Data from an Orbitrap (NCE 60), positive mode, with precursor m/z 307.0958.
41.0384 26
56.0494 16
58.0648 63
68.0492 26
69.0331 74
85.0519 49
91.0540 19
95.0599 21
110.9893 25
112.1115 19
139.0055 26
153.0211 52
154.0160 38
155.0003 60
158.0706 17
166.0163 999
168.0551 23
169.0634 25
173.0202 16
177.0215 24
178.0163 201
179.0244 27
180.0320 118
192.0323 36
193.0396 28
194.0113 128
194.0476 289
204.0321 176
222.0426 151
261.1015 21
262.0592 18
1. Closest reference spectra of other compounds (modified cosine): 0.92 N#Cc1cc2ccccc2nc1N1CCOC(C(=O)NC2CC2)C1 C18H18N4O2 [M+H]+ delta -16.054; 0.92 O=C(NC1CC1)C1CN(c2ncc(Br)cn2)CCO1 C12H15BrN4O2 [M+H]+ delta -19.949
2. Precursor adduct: [M+H]+
3. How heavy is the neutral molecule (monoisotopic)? 306.0884
4. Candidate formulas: C14H15ClN4O2 (+0.6 ppm), C9H20FO8P (+1.8 ppm), C14H14F4O3 (+2.0 ppm), C10H16FN4O4P (-2.6 ppm), C10H13F3N6S (+3.5 ppm); 31 CHNOPSFCl formulas within 5 ppm
5. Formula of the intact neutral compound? C14H15ClN4O2
6. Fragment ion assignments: 222.0426 C10H9ClN3O+, 204.0321 C10H7ClN3+, 194.0476 C9H9ClN3+, 194.0113 C8H5ClN3O+, 180.0320 C8H7ClN3+, 178.0163 C8H5ClN3+, 166.0163 C7H5ClN3+, 69.0331 C4H5O+
7. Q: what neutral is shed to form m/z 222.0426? C4H7NO
8. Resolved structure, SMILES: N#Cc1cnc(N2CCOC(C(=O)NC3CC3)C2)c(Cl)c1
